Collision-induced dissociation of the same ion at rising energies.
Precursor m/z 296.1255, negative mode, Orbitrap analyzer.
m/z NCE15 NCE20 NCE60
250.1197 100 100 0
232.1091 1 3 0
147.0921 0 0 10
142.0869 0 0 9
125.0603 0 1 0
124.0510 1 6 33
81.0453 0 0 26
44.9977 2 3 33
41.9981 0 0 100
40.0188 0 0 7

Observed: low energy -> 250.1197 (C12H16N3O3-) base peak; high energy -> 41.9981 (CNO-) base peak.
ADDUCT	[M+HCOO]-
FRAGMENTS	250.1197 C12H16N3O3-; 124.0510 C5H6N3O-; 81.0453 C4H5N2-; 44.9977 CHO2-; 41.9981 CNO-
FORMULA	C12H17N3O3
SMILES	Cc1cc(C(=O)NC2CCC(C(=O)O)CC2)n[nH]1
